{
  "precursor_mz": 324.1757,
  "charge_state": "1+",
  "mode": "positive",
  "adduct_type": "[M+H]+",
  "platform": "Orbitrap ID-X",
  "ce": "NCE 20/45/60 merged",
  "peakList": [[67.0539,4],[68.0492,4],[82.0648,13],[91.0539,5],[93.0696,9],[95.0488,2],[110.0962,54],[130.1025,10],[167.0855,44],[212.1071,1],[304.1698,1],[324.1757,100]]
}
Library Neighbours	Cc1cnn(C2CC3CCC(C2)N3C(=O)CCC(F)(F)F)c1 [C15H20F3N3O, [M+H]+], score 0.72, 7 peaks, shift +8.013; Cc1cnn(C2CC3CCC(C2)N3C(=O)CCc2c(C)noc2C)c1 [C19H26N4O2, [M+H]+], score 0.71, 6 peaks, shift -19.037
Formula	C21H22FNO
Precursor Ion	C21H23FNO+
Fragments	167.0855 C13H11+, 130.1025 C7H13FN+, 110.0962 C7H12N+, 93.0696 C7H9+, 82.0648 C5H8N+
Rdbe	11
Smiles	O=C(Cc1ccc(-c2ccccc2)cc1)N1C2CCC1CC(F)C2
